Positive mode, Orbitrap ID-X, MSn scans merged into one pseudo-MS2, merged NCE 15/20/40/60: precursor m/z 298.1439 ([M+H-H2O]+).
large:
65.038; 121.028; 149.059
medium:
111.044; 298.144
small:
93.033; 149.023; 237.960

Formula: C18H21NO4
Smiles: o1cccc1C(O)(CNC(=O)c1ccc(OCC)cc1)C1CC1
